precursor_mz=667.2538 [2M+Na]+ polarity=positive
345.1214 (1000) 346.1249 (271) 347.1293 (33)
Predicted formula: C19H18N2O3
Fragment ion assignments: 345.1214 C19H18N2NaO3+
Which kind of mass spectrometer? Bruker timsTOF Pro 2
Energy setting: 20 eV
CCS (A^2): 249.8
